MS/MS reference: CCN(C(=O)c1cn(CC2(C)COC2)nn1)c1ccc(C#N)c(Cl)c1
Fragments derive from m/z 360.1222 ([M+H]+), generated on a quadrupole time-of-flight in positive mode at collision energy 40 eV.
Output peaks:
ABUNDANT, above 30% of base peak: 85.0658 [C5H9O+]; 158.0485; 180.0775 [C8H10N3O2+]; 183.0575; 185.0708; 196.0515; 221.0713; 226.0976
